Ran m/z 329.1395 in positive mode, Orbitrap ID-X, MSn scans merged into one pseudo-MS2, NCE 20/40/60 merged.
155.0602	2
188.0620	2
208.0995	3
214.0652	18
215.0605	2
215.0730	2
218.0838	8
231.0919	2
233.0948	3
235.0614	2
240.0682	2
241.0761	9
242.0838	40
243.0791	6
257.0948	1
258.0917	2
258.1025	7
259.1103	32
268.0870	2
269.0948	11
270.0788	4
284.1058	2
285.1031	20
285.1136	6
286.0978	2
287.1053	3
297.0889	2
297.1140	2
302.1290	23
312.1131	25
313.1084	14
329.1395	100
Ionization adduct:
[M+H]+
Possible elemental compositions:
C20H16N4O (-0.6 ppm), C14H23F3O3S (+0.7 ppm), C10H22F2N6S2 (+2.1 ppm), C19H20O5 (+3.5 ppm); 28 CHNOPSFCl formulas within 5 ppm
Anyone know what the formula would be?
C20H16N4O
Assigned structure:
COc1cccc(-c2cc(-c3ccccc3)nc3ncnc(N)c23)c1
